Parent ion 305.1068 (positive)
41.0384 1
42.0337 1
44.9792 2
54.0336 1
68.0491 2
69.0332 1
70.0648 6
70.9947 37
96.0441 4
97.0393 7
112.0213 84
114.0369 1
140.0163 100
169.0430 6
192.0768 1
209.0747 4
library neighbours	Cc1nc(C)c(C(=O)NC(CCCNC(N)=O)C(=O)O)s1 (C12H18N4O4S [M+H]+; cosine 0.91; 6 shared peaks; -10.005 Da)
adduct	[M+H]+
neutral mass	304.0994
formula	C14H16N4O2S
diagnostic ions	70.0648 = pyrrolinium (proline/pyrrolidine immonium)
rdbe	9
smiles	Cc1nc(C)c(C(=O)N2CCC(Oc3cnccn3)C2)s1
instrument	Orbitrap ID-X
collision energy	NCE 60
